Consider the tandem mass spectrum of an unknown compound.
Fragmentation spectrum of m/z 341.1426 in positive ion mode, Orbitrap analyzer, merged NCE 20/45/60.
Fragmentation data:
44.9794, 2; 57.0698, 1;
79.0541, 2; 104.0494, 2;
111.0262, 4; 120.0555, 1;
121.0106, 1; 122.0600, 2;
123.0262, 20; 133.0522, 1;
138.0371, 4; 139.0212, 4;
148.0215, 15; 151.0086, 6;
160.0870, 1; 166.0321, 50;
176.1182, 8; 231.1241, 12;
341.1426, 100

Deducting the [M+H]+ adduct from the precursor gives 341.1426 - 1.0073 = 340.1353 Da.
Exam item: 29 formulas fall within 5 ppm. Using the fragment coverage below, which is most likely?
C10H16N10O4 -0.8 ppm, 62%
C18H20N4OS -1.3 ppm, 100%
C10H22ClFN8S -2.2 ppm, 78%
C11H17FN10S +3.2 ppm, 46%
C15H21FN4O2S -4.7 ppm, 100%
Tie-break: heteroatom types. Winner C18H20N4OS (-1.3 ppm, RDBE 11); runner-up C15H21FN4O2S needs more element kinds.
MS2 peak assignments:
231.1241 C12H15N4O+, loss of C6H6S
176.1182 C10H14N3+, loss of C8H7NOS
166.0321 C8H8NOS+, loss of C10H13N3
151.0086 C7H5NOS+, loss of C11H16N3
148.0215 C8H6NS+, loss of C10H15N3O
138.0371 C7H8NS+, loss of C11H13N3O
123.0262 C7H7S+, loss of C11H14N4O
111.0262 C6H7S+, loss of C12H14N4O
Assign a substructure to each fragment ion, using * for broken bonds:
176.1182 *c1ccc2nc(C(C)(C)C)cn2n1
166.0321 *C(=O)N1CCc2sccc2C1
138.0371 *N1CCc2sccc2C1
123.0262 *CCc1sccc1C*
It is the C18H20N4OS compound drawn as CC(C)(C)c1cn2nc(C(=O)N3CCc4sccc4C3)ccc2n1.
